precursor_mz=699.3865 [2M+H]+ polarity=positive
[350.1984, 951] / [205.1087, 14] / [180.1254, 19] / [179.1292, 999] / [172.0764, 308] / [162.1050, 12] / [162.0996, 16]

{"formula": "C20H23N5O", "fragments": "350.1984 C20H24N5O+, 179.1292 C9H15N4+, 172.0764 C11H10NO+", "smiles": "CCc1cccc2c(C(=O)N3CCC(Nc4cccnn4)CC3)c[nH]c12", "instrument": "Bruker timsTOF Pro 2", "collision_energy": "stepped 20/40/60 eV", "ccs": "254.9"}
